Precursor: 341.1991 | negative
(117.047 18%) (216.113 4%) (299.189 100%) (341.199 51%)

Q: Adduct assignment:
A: [M-H]-
Q: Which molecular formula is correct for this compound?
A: C19H26N4O2
Q: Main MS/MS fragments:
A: 299.189 C17H23N4O-, 216.113 C12H14N3O-, 117.047 C7H5N2-
Q: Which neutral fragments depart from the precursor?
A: C2H2O (ketene) to 299.189
Q: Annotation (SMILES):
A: n1(CCCNC(=O)CC2CCCCN2C(C)=O)cnc2ccccc21
Q: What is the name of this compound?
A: 2-(1-acetylpiperidin-2-yl)-N-[3-(1H-1,3-benzodiazol-1-yl)propyl]acetamide
Q: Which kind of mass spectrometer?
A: Bruker timsTOF Pro 2
Q: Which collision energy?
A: 20 eV
Q: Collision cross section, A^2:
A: 190.6
